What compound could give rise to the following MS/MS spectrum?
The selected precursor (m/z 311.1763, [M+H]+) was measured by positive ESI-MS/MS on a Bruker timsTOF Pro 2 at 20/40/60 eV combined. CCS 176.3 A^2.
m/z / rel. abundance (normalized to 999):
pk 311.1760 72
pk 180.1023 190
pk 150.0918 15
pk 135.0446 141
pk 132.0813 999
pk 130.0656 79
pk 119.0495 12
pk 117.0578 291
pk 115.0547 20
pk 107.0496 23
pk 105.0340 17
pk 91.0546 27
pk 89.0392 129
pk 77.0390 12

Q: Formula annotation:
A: C19H22N2O2
Q: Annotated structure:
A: CCN(C(=O)c1cccc(CO)c1)C1CCCc2cccnc21
